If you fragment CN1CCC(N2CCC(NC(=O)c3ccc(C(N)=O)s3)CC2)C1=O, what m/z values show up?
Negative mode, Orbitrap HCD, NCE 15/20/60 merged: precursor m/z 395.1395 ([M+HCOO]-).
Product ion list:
**S (above 30% of base peak)** 44.9978, 349.1340 [C16H21N4O3S-], 126.0018 [C5H4NOS-]
**M (5-30%)** 56.9803, 41.9983 [CNO-]
**W (below 5%)** 82.9960 [C4H3S-]
